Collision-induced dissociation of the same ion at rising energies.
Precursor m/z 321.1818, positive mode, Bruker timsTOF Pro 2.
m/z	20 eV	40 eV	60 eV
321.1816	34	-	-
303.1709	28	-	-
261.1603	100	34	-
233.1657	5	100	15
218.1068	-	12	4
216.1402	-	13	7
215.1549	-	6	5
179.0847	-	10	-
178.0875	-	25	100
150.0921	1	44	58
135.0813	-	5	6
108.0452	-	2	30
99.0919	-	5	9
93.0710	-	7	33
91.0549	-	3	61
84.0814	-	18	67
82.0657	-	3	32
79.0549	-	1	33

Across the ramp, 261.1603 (C15H21N2O2+) is the base peak at the low end and 178.0875 (C10H12NO2+) at the high end.
- Selected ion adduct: [M+H]+
- Composition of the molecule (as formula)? C17H24N2O4
- Identify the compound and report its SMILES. CC1(C)CCc2onc(C(=O)N3CCCCC3CC(=O)O)c2C1
- What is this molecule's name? 2-[1-(5,5-dimethyl-4,5,6,7-tetrahydro-1,2-benzoxazole-3-carbonyl)piperidin-2-yl]acetic acid
